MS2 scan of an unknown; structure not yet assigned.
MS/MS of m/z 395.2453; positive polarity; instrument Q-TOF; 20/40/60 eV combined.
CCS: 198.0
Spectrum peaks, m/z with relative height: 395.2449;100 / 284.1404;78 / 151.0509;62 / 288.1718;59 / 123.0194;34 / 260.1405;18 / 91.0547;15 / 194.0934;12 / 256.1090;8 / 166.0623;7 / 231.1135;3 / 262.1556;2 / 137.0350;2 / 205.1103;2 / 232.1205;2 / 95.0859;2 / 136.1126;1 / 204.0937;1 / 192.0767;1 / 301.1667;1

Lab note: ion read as [M+H]+, so M = 395.2453 - 1.0073 = 394.2380 Da.
Of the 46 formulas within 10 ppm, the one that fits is C23H30N4O2 (+2.9 ppm, RDBE 11).
Formulas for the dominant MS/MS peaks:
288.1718 C16H22N3O2+, loss of C7H9N
284.1404 C16H18N3O2+, loss of C7H13N
260.1405 C14H18N3O2+, loss of C9H13N
256.1090 C14H14N3O2+, loss of C9H17N
194.0934 C9H12N3O2+, loss of C14H19N
166.0623 C7H8N3O2+, loss of C16H23N
151.0509 C7H7N2O2+, loss of C16H24N2
123.0194 C5H3N2O2+, loss of C18H28N2
91.0547 C7H7+, loss of C16H24N4O2; benzyl/tropylium
Possible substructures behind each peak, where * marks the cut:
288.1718 *CCN(CC1(*)CCCCC1)C(=O)c1cnn2c1OCCC2
260.1405 *N(CC1(*)CCCCC1)C(=O)c1cnn2c1OCCC2
166.0623 *N(*)C(=O)c1cnn2c1OCCC2
151.0509 *C(=O)c1cnn2c1OCCC2
Compound: 1-benzyl-4-{5H,6H,7H-pyrazolo[3,2-b][1,3]oxazine-3-carbonyl}-1,4-diazaspiro[5.5]undecane. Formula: C23H30N4O2. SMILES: O=C(c1cnn2c1OCCC2)N1CCN(Cc2ccccc2)C2(CCCCC2)C1.
